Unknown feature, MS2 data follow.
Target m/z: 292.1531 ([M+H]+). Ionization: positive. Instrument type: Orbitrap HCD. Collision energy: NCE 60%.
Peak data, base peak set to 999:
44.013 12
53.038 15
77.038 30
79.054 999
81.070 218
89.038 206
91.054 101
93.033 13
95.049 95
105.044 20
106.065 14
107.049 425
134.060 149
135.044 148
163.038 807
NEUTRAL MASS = 291.1471
PRECURSOR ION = C16H22NO4+
FRAGMENTS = 163.038 C9H7O3+, 107.049 C7H7O+, 79.054 C6H7+
FORMULA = C16H21NO4
RDBE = 7
GROUPS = carboxylic acid, amide, methoxy, benzene ring
SMILES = COC1CCCCC1NC(=O)c1cccc(CC(=O)O)c1
